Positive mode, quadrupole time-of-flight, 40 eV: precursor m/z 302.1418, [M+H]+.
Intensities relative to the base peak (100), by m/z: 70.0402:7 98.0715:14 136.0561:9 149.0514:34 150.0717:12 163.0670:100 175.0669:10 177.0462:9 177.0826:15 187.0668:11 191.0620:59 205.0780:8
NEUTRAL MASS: 301.1339
PRECURSOR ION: C15H17FN5O+
FRAGMENTS: 191.0620 C10H8FN2O+; 187.0668 C11H8FN2+; 177.0826 C10H10FN2+; 175.0669 C10H8FN2+; 163.0670 C9H8FN2+; 150.0717 C9H9FN+; 149.0514 C8H6FN2+; 98.0715 C4H8N3+
FORMULA: C15H16FN5O
GROUPS: aniline nitrogen, nitrile, benzene ring, morpholine, aryl fluoride
SMILES: CCn1cnnc1C1CN(c2cccc(F)c2C#N)CCO1
NAME: 2-[2-(4-ethyl-4H-1,2,4-triazol-3-yl)morpholin-4-yl]-6-fluorobenzonitrile
